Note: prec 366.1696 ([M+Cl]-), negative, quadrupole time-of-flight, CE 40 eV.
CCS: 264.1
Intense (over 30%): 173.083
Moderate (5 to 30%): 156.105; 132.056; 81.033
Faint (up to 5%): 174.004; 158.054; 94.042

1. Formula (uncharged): C17H25N5O2
2. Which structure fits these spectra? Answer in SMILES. c1(NC(=O)NCC(C)(O)C(C)CC)ccnn1Cc1ccccn1
